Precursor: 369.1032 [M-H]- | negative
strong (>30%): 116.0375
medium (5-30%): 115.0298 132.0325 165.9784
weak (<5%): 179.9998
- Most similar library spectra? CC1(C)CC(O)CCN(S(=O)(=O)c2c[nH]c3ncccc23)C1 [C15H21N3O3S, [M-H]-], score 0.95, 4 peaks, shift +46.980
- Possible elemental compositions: C18H18N4O3S (+1.4 ppm), C10H19F5N4O3S (+1.8 ppm), C13H19ClN8OS (+3.7 ppm); 124 CHNOPSFCl formulas within 10 ppm
- Determine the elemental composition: C18H18N4O3S
- What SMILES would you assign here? O=C(c1ccccc1)N1CCN(S(=O)(=O)c2c[nH]c3ncccc23)CC1
- Which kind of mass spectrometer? Bruker timsTOF Pro 2
- CE: 60 eV
- CCS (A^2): 186.5
